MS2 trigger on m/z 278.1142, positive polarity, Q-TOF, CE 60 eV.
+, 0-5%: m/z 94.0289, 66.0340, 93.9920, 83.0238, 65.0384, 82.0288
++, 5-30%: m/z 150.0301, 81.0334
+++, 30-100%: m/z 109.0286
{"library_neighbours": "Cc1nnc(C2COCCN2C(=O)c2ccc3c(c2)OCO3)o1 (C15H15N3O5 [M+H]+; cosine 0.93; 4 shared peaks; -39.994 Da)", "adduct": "[M+H]+", "formula": "C13H15N3O4", "name": "ethyl 1-methyl-3-(3-methylfuran-2-amido)-1H-pyrazole-4-carboxylate", "smiles": "CCOC(=O)c1cn(C)nc1NC(=O)c1occc1C"}
